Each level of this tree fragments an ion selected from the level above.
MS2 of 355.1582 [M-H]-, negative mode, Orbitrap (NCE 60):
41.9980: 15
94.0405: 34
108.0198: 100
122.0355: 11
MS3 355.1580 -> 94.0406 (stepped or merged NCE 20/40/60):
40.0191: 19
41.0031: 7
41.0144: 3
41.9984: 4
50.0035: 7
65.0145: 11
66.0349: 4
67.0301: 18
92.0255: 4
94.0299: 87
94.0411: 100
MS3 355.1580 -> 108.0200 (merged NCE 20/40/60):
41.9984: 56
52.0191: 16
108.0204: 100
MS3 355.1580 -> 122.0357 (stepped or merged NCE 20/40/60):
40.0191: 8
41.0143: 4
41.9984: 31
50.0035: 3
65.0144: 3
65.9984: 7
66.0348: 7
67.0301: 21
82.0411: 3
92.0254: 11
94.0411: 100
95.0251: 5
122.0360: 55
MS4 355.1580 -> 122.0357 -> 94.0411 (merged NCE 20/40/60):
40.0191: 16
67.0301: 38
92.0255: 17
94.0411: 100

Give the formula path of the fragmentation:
C16H21F2N4O3- -(C12H17F2NO3)-> C4H4N3-
C16H21F2N4O3- -(C12H19F2NO2)-> C4H2N3O-
C16H21F2N4O3- -(C11H17F2NO2)-> C5H4N3O- -(CO)-> C4H4N3-
FORMULA	C16H22F2N4O3
SMILES	O=C(Nc1ccn(CC(=O)N2CCOCC2)n1)C1CCC(F)(F)CC1
